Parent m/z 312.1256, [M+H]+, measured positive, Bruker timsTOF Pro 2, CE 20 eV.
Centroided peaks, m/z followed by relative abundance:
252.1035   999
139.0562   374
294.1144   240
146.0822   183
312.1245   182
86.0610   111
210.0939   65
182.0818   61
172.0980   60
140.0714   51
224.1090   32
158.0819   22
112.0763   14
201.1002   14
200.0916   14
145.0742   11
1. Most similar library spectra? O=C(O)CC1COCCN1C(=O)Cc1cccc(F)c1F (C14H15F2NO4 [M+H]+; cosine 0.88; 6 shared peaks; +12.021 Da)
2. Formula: C15H18FNO5
3. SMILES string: CC(Oc1cccc(F)c1)C(=O)N1CCOCC1CC(=O)O
